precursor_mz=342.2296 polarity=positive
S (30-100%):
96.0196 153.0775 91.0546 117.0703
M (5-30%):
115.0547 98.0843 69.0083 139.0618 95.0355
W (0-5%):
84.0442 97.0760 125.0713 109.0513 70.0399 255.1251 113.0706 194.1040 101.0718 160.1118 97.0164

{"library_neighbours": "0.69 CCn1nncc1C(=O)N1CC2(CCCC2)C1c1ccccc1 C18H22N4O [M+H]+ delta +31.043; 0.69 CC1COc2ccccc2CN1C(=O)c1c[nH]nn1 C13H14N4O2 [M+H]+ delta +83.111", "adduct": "[M+H]+", "formula": "C19H27N5O", "precursor_ion": "C19H28N5O+", "fragments": "153.0775 C6H9N4O+; 117.0703 C9H9+; 115.0547 C9H7+; 96.0196 C3H2N3O+; 91.0546 C7H7+", "diagnostic_ions": "91.0546 = benzyl/tropylium", "smiles": "c1ccccc1CC1CN(C(=O)c2ncn(C(C)(C)C)n2)CCN1C", "instrument": "Bruker timsTOF Pro 2", "collision_energy": "60 eV", "ccs": "189.9"}
